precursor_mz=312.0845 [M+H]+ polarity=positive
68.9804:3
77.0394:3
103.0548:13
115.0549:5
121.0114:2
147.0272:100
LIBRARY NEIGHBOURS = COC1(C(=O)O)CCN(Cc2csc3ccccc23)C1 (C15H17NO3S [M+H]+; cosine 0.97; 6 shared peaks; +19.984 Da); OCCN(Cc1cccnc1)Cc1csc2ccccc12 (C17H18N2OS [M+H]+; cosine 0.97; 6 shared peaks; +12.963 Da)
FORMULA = C13H17N3O2S2
RDBE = 7
SMILES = c1ccc2cc(CN3CCN(S(N)(=O)=O)CC3)sc2c1
NAME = 4-[(1-benzothiophen-2-yl)methyl]piperazine-1-sulfonamide
INSTRUMENT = Bruker timsTOF Pro 2
COLLISION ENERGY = 60 eV
CCS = 171.3
